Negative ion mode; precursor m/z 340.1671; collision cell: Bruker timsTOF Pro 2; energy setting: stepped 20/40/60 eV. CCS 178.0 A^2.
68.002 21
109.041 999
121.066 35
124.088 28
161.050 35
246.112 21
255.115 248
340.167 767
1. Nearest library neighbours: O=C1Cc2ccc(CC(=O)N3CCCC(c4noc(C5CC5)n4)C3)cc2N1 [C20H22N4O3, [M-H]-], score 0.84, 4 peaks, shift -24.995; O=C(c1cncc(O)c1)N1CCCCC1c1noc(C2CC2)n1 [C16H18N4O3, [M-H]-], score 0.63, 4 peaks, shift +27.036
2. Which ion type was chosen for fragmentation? [M-H]-
3. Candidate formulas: C19H23N3O3 (+1.3 ppm), C14H32ClN3S2 (+5.2 ppm), C13H25F2N3O5 (-5.4 ppm), C17H20FN7 (-6.0 ppm); 42 CHNOPSFCl formulas within 10 ppm
4. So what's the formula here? C19H23N3O3
5. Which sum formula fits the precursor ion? C19H22N3O3-
6. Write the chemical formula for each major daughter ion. 161.050 C9H7NO2-; 121.066 C8H9O-; 109.041 C5H5N2O-
7. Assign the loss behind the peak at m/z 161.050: C10H15N2O
8. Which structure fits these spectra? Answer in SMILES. Cc1ccc(CC(=O)N2CCCC(c3noc(C4CC4)n3)C2)cc1O
9. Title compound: 1-[3-(5-cyclopropyl-1,2,4-oxadiazol-3-yl)piperidin-1-yl]-2-(3-hydroxy-4-methylphenyl)ethan-1-one
